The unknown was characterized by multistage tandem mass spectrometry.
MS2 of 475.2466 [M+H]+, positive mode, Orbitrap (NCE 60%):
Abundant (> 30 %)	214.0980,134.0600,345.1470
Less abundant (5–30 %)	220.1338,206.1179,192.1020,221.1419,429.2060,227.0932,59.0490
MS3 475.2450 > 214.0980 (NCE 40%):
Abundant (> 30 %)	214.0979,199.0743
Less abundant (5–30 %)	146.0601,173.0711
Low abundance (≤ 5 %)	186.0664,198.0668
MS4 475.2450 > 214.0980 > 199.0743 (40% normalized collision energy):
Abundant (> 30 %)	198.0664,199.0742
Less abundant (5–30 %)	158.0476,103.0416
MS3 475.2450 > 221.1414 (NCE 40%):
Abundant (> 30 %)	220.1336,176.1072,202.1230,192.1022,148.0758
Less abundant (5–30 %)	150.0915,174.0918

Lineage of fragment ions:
C26H31N6O3+ -(C14H19N3O2)-> C12H12N3O+ -(CH3)-> C11H9N3O+
C26H31N6O3+ -(C13H12N5O)-> C13H19NO2+
FORMULA: C26H30N6O3
SMILES: CCOc1cc(N2CCC(O)CC2)ccc1Nc1ncc2c(n1)N(C)c1ccccc1C(=O)N2C
NAME: XMD8-92
